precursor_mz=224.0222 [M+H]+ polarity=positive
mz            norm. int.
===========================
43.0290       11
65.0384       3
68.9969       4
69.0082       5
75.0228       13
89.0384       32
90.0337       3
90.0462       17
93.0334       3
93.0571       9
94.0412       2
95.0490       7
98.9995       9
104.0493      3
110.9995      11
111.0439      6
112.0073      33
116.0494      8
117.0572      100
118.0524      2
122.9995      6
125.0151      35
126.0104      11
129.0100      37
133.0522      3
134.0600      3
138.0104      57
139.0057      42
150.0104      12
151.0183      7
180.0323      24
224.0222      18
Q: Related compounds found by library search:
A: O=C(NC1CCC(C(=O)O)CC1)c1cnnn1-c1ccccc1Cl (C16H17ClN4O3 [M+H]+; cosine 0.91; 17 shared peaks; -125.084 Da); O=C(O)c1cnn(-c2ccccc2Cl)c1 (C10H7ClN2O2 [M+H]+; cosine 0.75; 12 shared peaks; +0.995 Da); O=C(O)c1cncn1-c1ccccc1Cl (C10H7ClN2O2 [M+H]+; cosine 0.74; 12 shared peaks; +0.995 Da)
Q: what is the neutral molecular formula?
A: C9H6ClN3O2
Q: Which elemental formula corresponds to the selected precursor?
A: C9H7ClN3O2+
Q: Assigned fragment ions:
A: 180.0323 C8H7ClN3+; 125.0151 C7H6Cl+; 112.0073 C6H5Cl+; 110.9995 C6H4Cl+; 75.0228 C6H3+
Q: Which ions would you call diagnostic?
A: 125.0151 = chlorobenzyl
Q: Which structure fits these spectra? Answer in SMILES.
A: O=C(O)c1cnnn1-c1ccccc1Cl
Q: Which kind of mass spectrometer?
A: Orbitrap ID-X
Q: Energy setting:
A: NCE 45%
